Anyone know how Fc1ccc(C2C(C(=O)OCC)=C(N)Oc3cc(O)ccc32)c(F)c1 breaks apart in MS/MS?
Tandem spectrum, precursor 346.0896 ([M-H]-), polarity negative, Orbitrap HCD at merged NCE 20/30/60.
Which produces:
65.9982 54 C3NO-
93.0139 2 C6H2F-
185.0398 5
186.0189 4 C10H4NO3-
193.0284 11
213.0349 46
231.0454 36
233.0419 100 C13H7F2O2-
300.0479 63 C16H8F2NO3-
346.0897 18 C18H14F2NO4-
